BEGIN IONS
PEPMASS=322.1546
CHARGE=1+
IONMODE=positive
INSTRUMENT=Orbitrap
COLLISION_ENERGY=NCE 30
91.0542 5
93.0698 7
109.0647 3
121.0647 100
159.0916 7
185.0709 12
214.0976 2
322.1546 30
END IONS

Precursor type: [M+H]+. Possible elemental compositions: C11H20F5N3O2 (-0.8 ppm), C19H19N3O2 (-1.3 ppm), C10H21FN7O2P (-1.6 ppm), C12H24F4NO2P (-2.4 ppm), C16H20FN3O3 (-4.8 ppm); 17 CHNOPSFCl formulas within 5 ppm. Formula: C19H19N3O2. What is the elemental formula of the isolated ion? C19H20N3O2+. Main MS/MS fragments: 185.0709 C11H9N2O+, 159.0916 C10H11N2+, 121.0647 C8H9O+, 93.0698 C7H9+, 91.0542 C7H7+. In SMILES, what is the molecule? COc1ccccc1CNC(=O)c1cc(C)nn1-c1ccccc1.
